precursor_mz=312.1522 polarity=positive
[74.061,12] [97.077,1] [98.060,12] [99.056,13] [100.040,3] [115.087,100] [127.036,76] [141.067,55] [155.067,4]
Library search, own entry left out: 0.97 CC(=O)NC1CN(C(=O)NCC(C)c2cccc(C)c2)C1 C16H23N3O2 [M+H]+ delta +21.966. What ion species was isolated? [M+H]+. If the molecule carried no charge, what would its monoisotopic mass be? 311.1445. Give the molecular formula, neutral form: C15H19F2N3O2. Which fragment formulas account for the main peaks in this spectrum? 155.067 C9H9F2+; 141.067 C6H9N2O2+; 127.036 C7H5F2+; 115.087 C5H11N2O+; 99.056 C4H7N2O+; 98.060 C5H8NO+; 74.061 C3H8NO+. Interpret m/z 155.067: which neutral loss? C6H11N3O2. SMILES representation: O=C(NCC(C)c1ccc(F)cc1F)N1CC(NC(C)=O)C1. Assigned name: N-[2-(2,4-difluorophenyl)propyl]-3-acetamidoazetidine-1-carboxamide. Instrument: Bruker timsTOF Pro 2. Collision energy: 40 eV. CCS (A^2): 167.9.
